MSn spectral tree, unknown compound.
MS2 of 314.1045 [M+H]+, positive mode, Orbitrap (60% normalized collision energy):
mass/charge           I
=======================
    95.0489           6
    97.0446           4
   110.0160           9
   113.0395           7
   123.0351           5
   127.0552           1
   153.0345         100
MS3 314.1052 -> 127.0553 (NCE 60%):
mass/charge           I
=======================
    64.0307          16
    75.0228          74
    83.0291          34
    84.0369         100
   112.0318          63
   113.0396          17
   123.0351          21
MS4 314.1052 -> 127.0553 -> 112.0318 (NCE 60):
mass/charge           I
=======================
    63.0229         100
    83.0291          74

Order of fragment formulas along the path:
C15H13FN5O2+ -(C8H5N5O)-> C7H8FO+ -(CH3)-> C6H5FO+
- Deduce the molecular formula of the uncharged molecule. C15H12FN5O2
- Inferred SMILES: COc1ccc(C(=O)Nc2cccc(-c3nn[nH]n3)c2)c(F)c1
